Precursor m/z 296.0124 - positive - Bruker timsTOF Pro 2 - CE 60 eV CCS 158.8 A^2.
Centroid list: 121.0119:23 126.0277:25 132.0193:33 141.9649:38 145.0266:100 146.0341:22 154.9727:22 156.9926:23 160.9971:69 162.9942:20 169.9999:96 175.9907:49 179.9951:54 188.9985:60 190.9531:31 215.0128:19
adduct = [M+H]+
formula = C11H9ClF3NOS
smiles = N#CCCCS(=O)c1ccc(Cl)c(C(F)(F)F)c1
